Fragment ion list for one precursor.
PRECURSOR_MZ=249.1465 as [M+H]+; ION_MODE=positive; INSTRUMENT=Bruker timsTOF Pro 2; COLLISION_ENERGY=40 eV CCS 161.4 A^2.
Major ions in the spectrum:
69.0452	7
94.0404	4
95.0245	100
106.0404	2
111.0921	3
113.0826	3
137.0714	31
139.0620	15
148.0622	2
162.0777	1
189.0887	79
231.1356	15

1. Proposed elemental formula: C11H16N6O
2. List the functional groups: amide; pyrazole
3. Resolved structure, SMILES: N(C(=O)c1cnn(CCC)c1)c1nc(C)n(C)n1
4. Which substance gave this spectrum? N-(1,5-dimethyl-1H-1,2,4-triazol-3-yl)-1-propyl-1H-pyrazole-4-carboxamide
